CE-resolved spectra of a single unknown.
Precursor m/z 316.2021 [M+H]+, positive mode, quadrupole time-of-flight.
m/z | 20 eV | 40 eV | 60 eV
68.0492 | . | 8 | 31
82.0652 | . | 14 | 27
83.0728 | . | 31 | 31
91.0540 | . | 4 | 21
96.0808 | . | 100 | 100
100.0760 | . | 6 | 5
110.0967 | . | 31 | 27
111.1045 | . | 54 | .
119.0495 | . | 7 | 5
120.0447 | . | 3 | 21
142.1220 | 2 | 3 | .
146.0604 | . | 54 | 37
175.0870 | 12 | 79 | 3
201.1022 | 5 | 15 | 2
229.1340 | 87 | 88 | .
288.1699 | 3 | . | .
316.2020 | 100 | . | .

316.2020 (C18H26N3O2+) rules the low-energy spectrum, and 96.0808 (C6H10N+) rules the high-energy one.
MS2 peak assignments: 229.1340 C14H17N2O+, 201.1022 C12H13N2O+, 175.0870 C10H11N2O+, 146.0604 C9H8NO+, 120.0447 C7H6NO+, 111.1045 C7H13N+, 110.0967 C7H12N+, 96.0808 C6H10N+. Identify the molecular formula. C18H25N3O2. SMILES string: CC1C(N2CCOCC2)CCN1CCOc1ccccc1C#N. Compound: 2-{2-[(2R,3R)-2-methyl-3-(morpholin-4-yl)pyrrolidin-1-yl]ethoxy}benzonitrile.
